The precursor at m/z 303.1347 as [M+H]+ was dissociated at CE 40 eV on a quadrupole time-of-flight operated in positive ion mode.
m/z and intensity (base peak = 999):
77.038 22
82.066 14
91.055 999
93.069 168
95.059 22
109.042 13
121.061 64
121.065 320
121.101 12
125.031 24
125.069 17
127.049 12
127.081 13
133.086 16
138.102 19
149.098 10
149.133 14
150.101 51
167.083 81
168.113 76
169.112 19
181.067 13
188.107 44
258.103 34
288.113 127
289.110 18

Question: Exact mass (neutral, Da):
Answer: 302.1267
Question: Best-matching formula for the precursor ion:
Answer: C16H19N2O4+
Question: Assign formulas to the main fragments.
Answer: 288.113 C15H16N2O4+, 188.107 C12H14NO+, 167.083 C8H11N2O2+, 121.065 C8H9O+, 93.069 C7H9+, 91.055 C7H7+
Question: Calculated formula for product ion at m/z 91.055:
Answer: C7H7+
Question: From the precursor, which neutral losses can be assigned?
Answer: CH3 (a methyl radical) to 288.113
Question: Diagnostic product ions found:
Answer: 77.038 = phenyl
Question: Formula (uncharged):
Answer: C16H18N2O4
Question: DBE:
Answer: 9
Question: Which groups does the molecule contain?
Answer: amide, imide, benzene ring
Question: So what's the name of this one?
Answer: N-cyclopropyl-N-(2,5-dioxopyrrolidin-3-yl)-2-(3-methylphenoxy)acetamide
Question: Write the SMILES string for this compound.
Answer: Cc1cccc(OCC(=O)N(C2CC2)C2CC(=O)NC2=O)c1
